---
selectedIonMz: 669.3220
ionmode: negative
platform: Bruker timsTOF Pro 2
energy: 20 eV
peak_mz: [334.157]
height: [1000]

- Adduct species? [2M-H]-
- Exact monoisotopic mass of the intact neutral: 335.1645
- Which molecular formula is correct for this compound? C17H22FN3O3
